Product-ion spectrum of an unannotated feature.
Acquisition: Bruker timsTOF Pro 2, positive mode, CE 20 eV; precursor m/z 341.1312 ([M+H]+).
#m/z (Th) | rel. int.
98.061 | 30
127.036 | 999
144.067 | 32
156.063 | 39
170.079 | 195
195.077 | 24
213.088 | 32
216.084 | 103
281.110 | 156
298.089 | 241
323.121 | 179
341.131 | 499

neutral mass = 340.1235
precursor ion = C16H19F2N2O4+
fragments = 323.121 C16H17F2N2O3+; 298.089 C14H14F2NO4+; 281.110 C14H15F2N2O2+; 170.079 C9H10F2N+; 127.036 C7H5F2+
neutral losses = H2O (water) to 323.121, C2H4O2 (acetic acid) to 281.110
formula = C16H18F2N2O4
rdbe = 8
groups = carboxylic acid, amide, lactam, benzene ring, aryl fluoride
smiles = CN1CC(C(=O)N(CCC(=O)O)Cc2ccc(F)c(F)c2)CC1=O
